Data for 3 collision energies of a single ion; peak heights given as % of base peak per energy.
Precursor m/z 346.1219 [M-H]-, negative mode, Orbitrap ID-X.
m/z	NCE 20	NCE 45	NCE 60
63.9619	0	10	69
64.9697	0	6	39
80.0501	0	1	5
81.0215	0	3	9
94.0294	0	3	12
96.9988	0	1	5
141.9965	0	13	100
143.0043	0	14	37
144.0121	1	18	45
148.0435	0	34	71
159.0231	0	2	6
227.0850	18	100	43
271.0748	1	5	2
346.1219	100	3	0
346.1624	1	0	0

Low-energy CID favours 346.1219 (C17H20N3O3S-), whereas high-energy CID favours 141.9965 (C5H4NO2S-).
{"formula": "C17H21N3O3S", "smiles": "Cn1cc(S(=O)(=O)N2CCCCC2)cc1C(=O)Nc1ccccc1", "name": "1-METHYL-N-PHENYL-4-(PIPERIDINE-1-SULFONYL)-1H-PYRROLE-2-CARBOXAMIDE"}
